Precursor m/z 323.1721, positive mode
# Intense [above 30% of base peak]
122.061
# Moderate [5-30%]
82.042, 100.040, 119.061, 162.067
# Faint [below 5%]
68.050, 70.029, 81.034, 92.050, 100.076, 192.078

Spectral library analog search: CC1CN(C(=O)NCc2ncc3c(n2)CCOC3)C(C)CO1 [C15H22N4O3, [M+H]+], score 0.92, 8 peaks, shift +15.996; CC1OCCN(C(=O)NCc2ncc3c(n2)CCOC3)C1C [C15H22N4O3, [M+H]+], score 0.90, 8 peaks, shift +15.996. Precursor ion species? [M+H]+. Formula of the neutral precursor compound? C15H22N4O4. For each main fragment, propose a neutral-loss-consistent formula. 192.078 C9H10N3O2+, 162.067 C8H8N3O+, 119.061 C7H7N2+, 100.040 C4H6NO2+, 81.034 C5H5O+. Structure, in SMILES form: COC1CN(C(=O)NCc2ncc3c(n2)CCOC3)CC1OC. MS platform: Bruker timsTOF Pro 2. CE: 60 eV. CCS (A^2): 179.2.
